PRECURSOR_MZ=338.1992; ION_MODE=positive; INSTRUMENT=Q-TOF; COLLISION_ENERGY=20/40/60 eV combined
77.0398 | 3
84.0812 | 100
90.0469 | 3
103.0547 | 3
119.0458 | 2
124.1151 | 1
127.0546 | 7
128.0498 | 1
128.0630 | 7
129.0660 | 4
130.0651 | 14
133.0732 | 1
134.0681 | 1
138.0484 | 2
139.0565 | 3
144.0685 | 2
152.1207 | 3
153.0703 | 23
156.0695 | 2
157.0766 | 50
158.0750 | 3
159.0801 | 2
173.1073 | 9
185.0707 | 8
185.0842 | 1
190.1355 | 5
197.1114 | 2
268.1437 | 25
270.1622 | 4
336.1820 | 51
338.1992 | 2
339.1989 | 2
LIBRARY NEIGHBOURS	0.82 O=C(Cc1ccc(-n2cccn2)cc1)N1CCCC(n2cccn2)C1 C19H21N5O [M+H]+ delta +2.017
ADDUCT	[M+H]+
NEUTRAL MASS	337.1903
FORMULA	C19H23N5O
FRAGMENTS	157.0766 C10H9N2+; 152.1207 C8H14N3+
DIAGNOSTIC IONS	77.0398 = phenyl
SMILES	CC(C)(C)c1nn(-c2ccccc2)cc1CNc1nnc(C2CC2)o1
